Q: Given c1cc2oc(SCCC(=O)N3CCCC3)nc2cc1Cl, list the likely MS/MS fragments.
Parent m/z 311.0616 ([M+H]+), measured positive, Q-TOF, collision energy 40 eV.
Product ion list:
239.988 0.09 / 185.978 0.26 / 126.092 1.00 / 72.082 0.08
CCS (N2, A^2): 171.3
